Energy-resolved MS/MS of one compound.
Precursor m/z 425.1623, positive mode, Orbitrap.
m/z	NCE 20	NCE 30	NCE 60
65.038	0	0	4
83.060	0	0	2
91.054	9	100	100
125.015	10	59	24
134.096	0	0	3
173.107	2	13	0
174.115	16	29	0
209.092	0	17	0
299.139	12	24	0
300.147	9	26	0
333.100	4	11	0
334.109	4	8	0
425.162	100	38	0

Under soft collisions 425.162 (C24H26ClN2O3+) leads; under hard collisions 91.054 (C7H7+) leads.
{"adduct": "[M+H]+", "fragments": "333.100 C17H18ClN2O3+; 300.147 C17H20N2O3+; 299.139 C17H19N2O3+; 209.092 C10H13N2O3+; 174.115 C11H14N2+; 173.107 C11H13N2+; 125.015 C7H6Cl+; 91.054 C7H7+", "formula": "C24H25ClN2O3", "smiles": "O=c1cc(CN2CCN(Cc3ccccc3)CC2)occ1OCc1cccc(Cl)c1"}
